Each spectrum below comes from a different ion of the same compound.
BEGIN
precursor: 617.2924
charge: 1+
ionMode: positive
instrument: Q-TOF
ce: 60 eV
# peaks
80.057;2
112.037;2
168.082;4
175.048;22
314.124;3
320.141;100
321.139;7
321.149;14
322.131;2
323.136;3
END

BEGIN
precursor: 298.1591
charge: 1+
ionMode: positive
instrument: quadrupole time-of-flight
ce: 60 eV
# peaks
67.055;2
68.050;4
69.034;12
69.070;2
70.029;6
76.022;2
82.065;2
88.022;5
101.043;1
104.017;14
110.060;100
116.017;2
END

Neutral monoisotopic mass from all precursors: 297.1516 from 617.2924 as [2M+Na]+; 297.1518 from 298.1591 as [M+H]+.
Q: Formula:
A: C14H23N3O2S
Q: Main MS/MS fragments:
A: from the [M+H]+ precursor, 110.060 C6H8NO+, 104.017 C3H6NOS+, 88.022 C3H6NS+, 70.029 C3H4NO+, 69.034 C4H5O+
Q: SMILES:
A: Cc1nc(CNC(=O)N2CCSC(C(C)C)C2)oc1C
Q: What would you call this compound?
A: N-[(4,5-dimethyl-1,3-oxazol-2-yl)methyl]-2-(propan-2-yl)thiomorpholine-4-carboxamide
